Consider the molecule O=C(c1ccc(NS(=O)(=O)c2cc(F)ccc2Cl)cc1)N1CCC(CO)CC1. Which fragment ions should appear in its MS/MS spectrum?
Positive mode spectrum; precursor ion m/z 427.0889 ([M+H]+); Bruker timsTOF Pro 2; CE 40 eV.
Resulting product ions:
strong (>30%): 311.9896 [C13H8ClFNO3S+]
medium (5-30%): 119.0367 234.1367 [C13H18N2O2+] 120.0440 [C7H6NO+] 116.1074 [C6H14NO+]
weak (<5%): 114.0916 [C6H12NO+]
Collision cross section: 201.8
